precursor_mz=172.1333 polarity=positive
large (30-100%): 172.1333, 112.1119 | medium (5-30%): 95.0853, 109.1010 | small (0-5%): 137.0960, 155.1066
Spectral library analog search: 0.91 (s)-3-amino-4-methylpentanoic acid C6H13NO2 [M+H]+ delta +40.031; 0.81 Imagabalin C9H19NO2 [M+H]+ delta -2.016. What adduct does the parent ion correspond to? [M+H]+. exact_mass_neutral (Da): 171.1259. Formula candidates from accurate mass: C9H17NO2 (+0.6 ppm). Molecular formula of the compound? C9H17NO2. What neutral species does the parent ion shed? C2H4O2 (acetic acid) to 112.1119. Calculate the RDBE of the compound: 2. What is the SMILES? CC1(C)CCC(C)(CC(=O)O)N1. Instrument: Orbitrap ID-X. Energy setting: NCE 20%.
